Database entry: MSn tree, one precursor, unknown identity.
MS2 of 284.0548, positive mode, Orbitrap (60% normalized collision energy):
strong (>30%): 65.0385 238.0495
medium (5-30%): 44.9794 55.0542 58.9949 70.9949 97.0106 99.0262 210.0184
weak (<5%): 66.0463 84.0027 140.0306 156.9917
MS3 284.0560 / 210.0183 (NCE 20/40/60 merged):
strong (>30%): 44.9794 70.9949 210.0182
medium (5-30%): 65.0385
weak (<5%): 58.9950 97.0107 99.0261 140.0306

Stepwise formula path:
C13H12F2NO2S+, minus C3H6O2 gives C10H6F2NS+
1. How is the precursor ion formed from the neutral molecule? [M+H]+
2. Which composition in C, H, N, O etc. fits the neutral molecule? C13H11F2NO2S
3. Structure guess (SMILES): CC(C)(C(=O)O)c1csc(-c2cc(F)ccc2F)n1
